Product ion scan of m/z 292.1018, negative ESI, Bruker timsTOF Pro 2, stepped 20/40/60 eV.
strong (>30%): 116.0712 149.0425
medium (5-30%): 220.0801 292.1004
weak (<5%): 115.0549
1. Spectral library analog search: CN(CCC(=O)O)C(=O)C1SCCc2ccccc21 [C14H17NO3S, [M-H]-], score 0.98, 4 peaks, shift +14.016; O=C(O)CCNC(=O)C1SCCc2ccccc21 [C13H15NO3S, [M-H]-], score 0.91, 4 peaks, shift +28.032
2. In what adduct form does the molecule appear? [M-H]-
3. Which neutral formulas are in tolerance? C9H18F3NO6 (+1.6 ppm), C15H19NO3S (+1.7 ppm), C13H21F2NS2 (+2.5 ppm), C9H20N5O2PS (+5.3 ppm); 26 CHNOPSFCl formulas within 10 ppm
4. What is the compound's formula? C15H19NO3S
5. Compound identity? 3-[1-(3,4-dihydro-1H-2-benzothiopyran-1-yl)-N-ethylformamido]propanoic acid
6. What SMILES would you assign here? CCN(CCC(=O)O)C(=O)C1SCCc2ccccc21
